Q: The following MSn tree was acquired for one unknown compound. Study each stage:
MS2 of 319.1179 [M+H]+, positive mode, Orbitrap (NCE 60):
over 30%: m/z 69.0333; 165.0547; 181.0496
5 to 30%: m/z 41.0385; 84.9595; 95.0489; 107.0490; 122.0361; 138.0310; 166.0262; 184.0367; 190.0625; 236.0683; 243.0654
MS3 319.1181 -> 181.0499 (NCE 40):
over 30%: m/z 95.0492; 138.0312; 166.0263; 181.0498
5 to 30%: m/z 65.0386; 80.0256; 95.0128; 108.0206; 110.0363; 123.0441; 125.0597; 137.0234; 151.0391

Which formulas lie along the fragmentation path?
C17H19O6+ -(C8H10O2)-> C9H9O4+
formula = C17H18O6
smiles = COC1=CC(=O)CC(C)C12Oc1cc(OC)cc(OC)c1C2=O
name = Dechlorogriseofulvin
reported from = Penicillium griseofulvum, Penicillium spinulosum, Penicillium sclerotigenum, Penicillium janczewskii, among others
